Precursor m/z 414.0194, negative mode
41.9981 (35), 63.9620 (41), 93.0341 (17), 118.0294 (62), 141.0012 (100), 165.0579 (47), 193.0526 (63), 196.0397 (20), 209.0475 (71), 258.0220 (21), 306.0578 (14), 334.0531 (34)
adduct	[M-H]-
neutral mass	415.0281
candidate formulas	C12H16F6NO2PS2 (+0.6 ppm), C18H10FN3O6S (-1.8 ppm), C20H14ClNO5S (-3.5 ppm); 123 CHNOPSFCl formulas within 5 ppm
formula	C20H14ClNO5S
diagnostic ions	41.9981 = cyanate
class	Benzenoids > Benzene and substituted derivatives > Anilides
smiles	O=C(Nc1ccccc1C(=O)O)c1cc(S(=O)(=O)c2ccccc2)ccc1Cl
instrument	Orbitrap ID-X
collision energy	60% (normalized)
